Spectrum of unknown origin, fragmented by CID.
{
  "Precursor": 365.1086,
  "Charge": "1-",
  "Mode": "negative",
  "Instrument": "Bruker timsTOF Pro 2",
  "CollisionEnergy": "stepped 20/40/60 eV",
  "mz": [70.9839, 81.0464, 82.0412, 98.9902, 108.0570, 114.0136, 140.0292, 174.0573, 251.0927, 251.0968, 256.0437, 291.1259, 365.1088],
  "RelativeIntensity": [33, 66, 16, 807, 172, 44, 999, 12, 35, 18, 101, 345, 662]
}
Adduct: [M-H]-
Empirical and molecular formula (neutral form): C19H18N4O2S
List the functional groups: amide; thioether; benzene ring
Structure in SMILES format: O=C(CSc1nncn1C1CC1)Nc1ccc(Oc2ccccc2)cc1
What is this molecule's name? 2-[(4-cyclopropyl-4H-1,2,4-triazol-3-yl)sulfanyl]-N-(4-phenoxyphenyl)acetamide
